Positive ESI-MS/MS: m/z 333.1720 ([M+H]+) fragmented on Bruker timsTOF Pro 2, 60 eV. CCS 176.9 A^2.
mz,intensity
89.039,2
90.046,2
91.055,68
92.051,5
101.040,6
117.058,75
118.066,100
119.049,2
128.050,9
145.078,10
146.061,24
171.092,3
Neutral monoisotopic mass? 332.1637. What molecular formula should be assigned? C20H20N4O. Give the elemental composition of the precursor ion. C20H21N4O+. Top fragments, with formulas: 118.066 C8H8N+, 117.058 C8H7N+, 91.055 C7H7+. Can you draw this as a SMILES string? N#Cc1ccccc1N1CCN(C(=O)C2CC2c2cccnc2)CC1.
